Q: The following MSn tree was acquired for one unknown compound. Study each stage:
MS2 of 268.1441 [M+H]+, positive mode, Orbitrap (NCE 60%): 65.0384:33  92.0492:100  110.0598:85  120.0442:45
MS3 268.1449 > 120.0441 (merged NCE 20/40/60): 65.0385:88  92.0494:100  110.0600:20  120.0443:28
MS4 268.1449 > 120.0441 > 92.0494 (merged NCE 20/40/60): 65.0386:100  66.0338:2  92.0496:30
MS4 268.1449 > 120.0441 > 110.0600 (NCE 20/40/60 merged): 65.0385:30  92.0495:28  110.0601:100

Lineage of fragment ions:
C16H18N3O+ -(C9H12N2)-> C7H6NO+ -(CO)-> C6H6N+
FORMULA: C16H17N3O
SMILES: Cc1cncc(C(=O)NC2Cc3ccccc3C2N)c1
